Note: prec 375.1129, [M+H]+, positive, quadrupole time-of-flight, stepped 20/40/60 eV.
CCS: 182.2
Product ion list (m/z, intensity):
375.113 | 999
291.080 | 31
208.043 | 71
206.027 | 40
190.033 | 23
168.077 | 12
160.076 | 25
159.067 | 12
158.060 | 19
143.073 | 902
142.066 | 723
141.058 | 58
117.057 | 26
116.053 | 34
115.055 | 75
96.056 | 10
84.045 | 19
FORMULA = C17H18N4O4S
SMILES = O=S(=O)(c1ccc(C)c2ncccc12)N1CCOCC1c1nc(C)no1
